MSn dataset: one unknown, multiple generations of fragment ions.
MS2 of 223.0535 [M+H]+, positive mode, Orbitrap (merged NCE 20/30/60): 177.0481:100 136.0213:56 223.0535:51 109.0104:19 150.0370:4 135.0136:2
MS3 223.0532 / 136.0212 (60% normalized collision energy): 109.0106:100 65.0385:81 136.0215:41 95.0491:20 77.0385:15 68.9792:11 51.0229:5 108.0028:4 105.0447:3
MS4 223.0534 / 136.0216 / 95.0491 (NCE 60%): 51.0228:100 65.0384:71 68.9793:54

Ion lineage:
C10H11N2O2S+, minus C3H5NO2 gives C7H6NS+
Which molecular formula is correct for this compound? C10H10N2O2S. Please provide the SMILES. c12ccccc1nc(N(C)CC(=O)O)s2.
